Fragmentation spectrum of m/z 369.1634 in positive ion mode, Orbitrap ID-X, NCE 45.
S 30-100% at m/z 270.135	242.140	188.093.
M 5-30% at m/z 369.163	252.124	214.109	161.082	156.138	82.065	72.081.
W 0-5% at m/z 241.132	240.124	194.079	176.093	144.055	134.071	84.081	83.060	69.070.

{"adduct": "[M+H]+", "formula": "C16H19F3N6O", "groups": "amide; aniline nitrogen; piperidine; pyrazole; trifluoromethyl", "smiles": "n1nc(-c2ccnn2C)ccc1N1CCC(C(=O)NCC(F)(F)F)CC1"}
